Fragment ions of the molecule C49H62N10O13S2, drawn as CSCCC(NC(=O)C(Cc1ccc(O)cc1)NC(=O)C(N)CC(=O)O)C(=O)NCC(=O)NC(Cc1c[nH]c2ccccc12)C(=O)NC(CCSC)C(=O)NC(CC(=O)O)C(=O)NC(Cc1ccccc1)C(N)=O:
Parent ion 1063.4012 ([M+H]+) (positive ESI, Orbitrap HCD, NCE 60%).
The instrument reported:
Ion m/z|Abund [%]|annotation
56.0495|30|
61.0108|32|C2H5S+
85.0399|37|C3H5N2O+
91.0544|43|C7H7+
104.0531|42|
107.0495|21|C7H7O+
117.0579|20|C8H7N+
120.0812|28|C8H10N+
130.0655|53|C9H8N+
132.0813|75|C9H10N+
135.0685|16|
136.0763|95|C8H10NO+
144.0813|20|
146.0607|48|C9H8NO+
159.0925|100|C10H11N2+
160.0764|18|
169.0767|27|
170.0611|27|
187.0876|31|
251.1043|41|
